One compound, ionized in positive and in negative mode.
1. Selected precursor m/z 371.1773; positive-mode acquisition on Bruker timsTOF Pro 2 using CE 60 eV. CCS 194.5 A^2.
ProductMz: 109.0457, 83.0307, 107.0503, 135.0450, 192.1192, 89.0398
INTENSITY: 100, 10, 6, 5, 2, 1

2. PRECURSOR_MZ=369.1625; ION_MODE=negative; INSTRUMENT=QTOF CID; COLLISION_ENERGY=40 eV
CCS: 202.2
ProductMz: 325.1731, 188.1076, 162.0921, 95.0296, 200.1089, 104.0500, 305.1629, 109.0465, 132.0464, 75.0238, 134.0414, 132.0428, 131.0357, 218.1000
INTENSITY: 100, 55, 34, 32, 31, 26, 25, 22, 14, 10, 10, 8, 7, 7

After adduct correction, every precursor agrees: 370.1700 from 371.1773 as [M+H]+; 370.1698 from 369.1625 as [M-H]-.
Q: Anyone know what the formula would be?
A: C21H23FN2O3
Q: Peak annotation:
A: from the [M+H]+ precursor, 109.0457 C7H6F+
Q: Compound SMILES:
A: O=C(O)c1ccc(CNC(=O)C2CCCN(Cc3cccc(F)c3)C2)cc1
